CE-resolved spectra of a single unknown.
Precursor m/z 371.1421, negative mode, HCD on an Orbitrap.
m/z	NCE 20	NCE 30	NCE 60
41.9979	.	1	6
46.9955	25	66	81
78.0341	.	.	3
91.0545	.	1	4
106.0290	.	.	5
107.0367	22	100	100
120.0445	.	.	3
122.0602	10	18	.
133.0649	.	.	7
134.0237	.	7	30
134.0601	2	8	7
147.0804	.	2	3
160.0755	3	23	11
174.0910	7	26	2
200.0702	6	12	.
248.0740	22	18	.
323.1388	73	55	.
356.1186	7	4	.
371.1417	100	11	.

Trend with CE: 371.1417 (C20H23N2O3S-) dominant early, 107.0367 (C6H5NO-) dominant late.
Identify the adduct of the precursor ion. [M-H]-. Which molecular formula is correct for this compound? C20H24N2O3S. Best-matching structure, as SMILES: COc1ccc(NC(=O)C(CCSC)NC(=O)c2ccc(C)cc2)cc1.
